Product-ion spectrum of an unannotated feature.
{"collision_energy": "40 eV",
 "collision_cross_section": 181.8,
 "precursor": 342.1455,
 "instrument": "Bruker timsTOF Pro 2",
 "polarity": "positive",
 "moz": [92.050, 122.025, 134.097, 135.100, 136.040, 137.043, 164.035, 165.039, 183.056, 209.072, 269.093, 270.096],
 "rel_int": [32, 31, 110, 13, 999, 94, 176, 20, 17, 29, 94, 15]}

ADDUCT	[M+H]+
FORMULA	C18H19N3O4
RDBE	11
GROUPS	ester; amide; methoxy; benzene ring; pyridine
SMILES	O(C)C(=O)c1cccc(C(=O)NC(C(=O)N(C)C)c2ccccc2)n1
NAME	methyl 6-{[(dimethylcarbamoyl)(phenyl)methyl]carbamoyl}pyridine-2-carboxylate
